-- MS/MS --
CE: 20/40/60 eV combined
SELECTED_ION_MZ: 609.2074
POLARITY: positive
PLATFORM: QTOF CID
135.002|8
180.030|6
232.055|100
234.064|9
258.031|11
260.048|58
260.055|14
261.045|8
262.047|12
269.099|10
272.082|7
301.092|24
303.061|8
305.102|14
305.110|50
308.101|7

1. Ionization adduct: [2M+H]+
2. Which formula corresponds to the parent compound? C14H16N4O2S
3. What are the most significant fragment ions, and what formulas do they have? 232.055 C11H10N3OS+; 135.002 C6H3N2S+
4. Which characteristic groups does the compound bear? amide, pyrrolidine, thiophene, pyrimidine
5. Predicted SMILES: CN(C)C(=O)C1CCCN1C(=O)c1ncnc2ccsc12
